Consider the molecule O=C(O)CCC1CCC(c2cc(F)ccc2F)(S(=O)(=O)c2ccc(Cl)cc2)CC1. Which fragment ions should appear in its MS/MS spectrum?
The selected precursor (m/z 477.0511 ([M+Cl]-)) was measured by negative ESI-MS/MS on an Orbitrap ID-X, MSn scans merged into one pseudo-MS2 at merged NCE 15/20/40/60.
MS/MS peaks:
'111.0004': 13 "C6H4Cl-" | '174.9622': 19 "C6H4ClO2S-" | '265.1032': 4 | '309.0232': 3 | '441.0725': 100 "C21H20ClF2O4S-" | '477.0493': 19
